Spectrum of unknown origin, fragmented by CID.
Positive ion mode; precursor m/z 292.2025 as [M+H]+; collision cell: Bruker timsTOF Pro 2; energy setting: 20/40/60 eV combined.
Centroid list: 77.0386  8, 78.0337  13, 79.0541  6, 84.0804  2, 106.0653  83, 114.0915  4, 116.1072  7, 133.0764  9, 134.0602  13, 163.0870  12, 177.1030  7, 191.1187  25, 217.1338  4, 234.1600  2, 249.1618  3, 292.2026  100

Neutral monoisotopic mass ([M+H]+): 292.2025 - 1.0073 = 291.1952 Da
At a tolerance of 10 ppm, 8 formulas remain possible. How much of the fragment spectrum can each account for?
C16H25N3O2 +1.9 ppm, 98%
C13H26FN3O3 -2.0 ppm, 7%
C14H30NO3P -3.8 ppm, 7%
C11H26ClN7 +4.8 ppm, 25%
C9H22FN9O +7.2 ppm, 29%
Best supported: C16H25N3O2, mass error +1.9 ppm, RDBE 6.
Explaining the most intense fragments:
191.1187 C11H15N2O+, loss of C5H11NO
163.0870 C9H11N2O+, loss of C7H15NO
134.0602 C8H8NO+, loss of C8H18N2O
133.0764 C8H9N2+, loss of C8H17NO2
106.0653 C7H8N+, loss of C9H18N2O2
78.0337 C5H4N+, loss of C11H22N2O2
77.0386 C6H5+, loss of C10H21N3O2
Likely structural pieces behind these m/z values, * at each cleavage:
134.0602 *C(=O)c1ncccc1CC
106.0653 *c1ncccc1CC
78.0337 *c1cccnc1*
Top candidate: 2-[4-(3-ethylpyridine-2-carbonyl)-1,4-diazepan-1-yl]propan-1-ol, C16H25N3O2, SMILES C(O)C(C)N1CCCN(C(=O)c2ncccc2CC)CC1
